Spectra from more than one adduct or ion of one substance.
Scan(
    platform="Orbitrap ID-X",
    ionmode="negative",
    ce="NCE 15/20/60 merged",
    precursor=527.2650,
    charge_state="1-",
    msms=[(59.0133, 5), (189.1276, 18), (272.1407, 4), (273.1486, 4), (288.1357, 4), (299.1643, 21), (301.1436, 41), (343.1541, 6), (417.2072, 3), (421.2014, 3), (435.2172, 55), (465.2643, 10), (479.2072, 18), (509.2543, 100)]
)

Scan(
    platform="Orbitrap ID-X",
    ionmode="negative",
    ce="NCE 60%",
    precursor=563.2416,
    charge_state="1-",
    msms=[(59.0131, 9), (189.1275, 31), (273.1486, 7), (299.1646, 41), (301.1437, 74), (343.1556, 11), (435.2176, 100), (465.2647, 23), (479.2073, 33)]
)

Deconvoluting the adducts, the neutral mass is 528.2723 from 527.2650 as [M-H]-, 528.2722 from 563.2416 as [M+Cl]-.
Question: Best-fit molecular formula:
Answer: C30H40O8
Question: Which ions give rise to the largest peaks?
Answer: from the [M+Cl]- precursor, 479.2073 C28H31O7-, 435.2176 C27H31O5-, 301.1437 C18H21O4-, 299.1646 C19H23O3-, 189.1275 C13H17O-
Question: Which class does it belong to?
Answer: Lipids and lipid-like molecules / Steroids and steroid derivatives
Question: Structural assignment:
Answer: CC(CC(=O)CC(C)C1CC(=O)C2(C)C3=C(C(=O)C(O)C12C)C1(C)CCC(=O)C(C)(C)C1CC3=O)C(=O)O
Question: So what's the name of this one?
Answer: Deacetyl ganoderic acid F
